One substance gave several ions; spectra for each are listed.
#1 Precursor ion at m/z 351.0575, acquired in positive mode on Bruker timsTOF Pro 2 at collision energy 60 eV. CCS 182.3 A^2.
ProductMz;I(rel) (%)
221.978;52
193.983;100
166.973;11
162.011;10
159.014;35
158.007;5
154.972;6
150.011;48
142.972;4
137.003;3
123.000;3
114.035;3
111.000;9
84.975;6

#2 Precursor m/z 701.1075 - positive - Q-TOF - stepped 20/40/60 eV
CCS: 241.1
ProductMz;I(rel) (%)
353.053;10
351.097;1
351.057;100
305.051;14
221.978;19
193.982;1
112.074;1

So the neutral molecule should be 350.0502 from 351.0575 as [M+H]+, 350.0501 from 701.1075 as [2M+H]+.
formula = C16H15ClN2O3S
fragments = from the [2M+H]+ precursor, 351.057 C16H16ClN2O3S+, 305.051 C15H14ClN2OS+, 221.978 C10H5ClNOS+
smiles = CC1(C(=O)O)CCN(C(=O)c2csc(-c3cccc(Cl)c3)n2)C1
